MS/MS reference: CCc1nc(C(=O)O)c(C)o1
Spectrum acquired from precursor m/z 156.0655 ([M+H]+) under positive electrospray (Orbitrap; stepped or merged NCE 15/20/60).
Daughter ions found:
small peaks (0-5%): [138.0551]
mid-size peaks (5-30%): [41.0385, 43.0177, 68.0492, 96.0442]
big peaks (30-100%): [156.0655]
